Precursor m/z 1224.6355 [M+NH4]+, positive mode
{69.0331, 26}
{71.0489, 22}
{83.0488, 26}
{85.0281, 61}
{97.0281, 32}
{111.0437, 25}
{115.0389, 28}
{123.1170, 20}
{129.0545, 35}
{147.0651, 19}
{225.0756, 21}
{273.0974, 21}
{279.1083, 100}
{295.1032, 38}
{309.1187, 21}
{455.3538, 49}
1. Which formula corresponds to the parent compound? C58H94O26
2. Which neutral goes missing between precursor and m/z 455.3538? C28H51NO23
3. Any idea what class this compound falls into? Triterpenoids
4. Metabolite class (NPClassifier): Terpenoids > Triterpenoids
5. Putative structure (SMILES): CC(C)=CC1CC(C)(O)C2C3CCC4C5(C)CCC(OC6OCC(O)C(OC7OC(COC8OC(CO)C(O)C(O)C8O)C(O)C(O)C7OC7OCC(O)C(O)C7O)C6OC6OC(C)C(O)C(O)C6O)C(C)(C)C5CCC4(C)C34COC2(C4)O1
6. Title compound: Jujuboside A
7. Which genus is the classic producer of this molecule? Ziziphus
8. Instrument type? Orbitrap ID-X
9. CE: stepped or merged NCE 15/20/60
